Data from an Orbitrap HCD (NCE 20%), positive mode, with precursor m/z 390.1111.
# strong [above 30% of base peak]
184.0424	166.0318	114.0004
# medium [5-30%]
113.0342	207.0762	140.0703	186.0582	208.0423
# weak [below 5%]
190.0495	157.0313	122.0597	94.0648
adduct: [M+H]+
formula: C18H19N3O5S
class: Organoheterocyclic compounds > Lactams > Beta lactams
smiles: CC=CC1=C(C(=O)O)N2C(=O)C(NC(=O)C(N)c3ccc(O)cc3)C2SC1
name: Cefprozil
